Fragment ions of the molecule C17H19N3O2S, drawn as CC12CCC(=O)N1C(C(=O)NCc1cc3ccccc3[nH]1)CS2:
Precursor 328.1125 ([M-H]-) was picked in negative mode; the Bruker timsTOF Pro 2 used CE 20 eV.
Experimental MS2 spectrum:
strong (>30%): 165.067 [C8H9N2O2-] 171.056 [C10H7N2O-] 214.099 [C12H12N3O-] 294.125 [C17H16N3O2-] 328.112 [C17H18N3O2S-]
medium (5-30%): 122.061 [C7H8NO-] 231.059 [C12H11N2OS-] 241.086 [C13H11N3O2-]
weak (<5%): 145.078 [C9H9N2-] 185.073 [C11H9N2O-] 251.118 [C16H15N2O-] 256.068 [C14H12N2OS-]
Collision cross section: 184.1
